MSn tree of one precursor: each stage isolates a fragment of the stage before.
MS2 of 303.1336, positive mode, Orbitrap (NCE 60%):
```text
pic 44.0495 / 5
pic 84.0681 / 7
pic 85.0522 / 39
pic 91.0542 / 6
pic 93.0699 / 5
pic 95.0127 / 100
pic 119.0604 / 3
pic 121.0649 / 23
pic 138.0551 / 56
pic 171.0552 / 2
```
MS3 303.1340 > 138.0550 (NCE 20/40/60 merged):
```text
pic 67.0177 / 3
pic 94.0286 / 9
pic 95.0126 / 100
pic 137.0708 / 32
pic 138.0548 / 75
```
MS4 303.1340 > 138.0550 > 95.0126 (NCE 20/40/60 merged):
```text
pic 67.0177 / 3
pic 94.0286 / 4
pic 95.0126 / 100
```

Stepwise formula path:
C16H19N2O4+ -(C9H11NO2)-> C7H8NO2+ -(C2H5N)-> C5H3O2+
ADDUCT	[M+H]+
FORMULA	C16H18N2O4
SMILES	Cc1ccc(OCC(=O)NCCNC(=O)c2ccco2)cc1
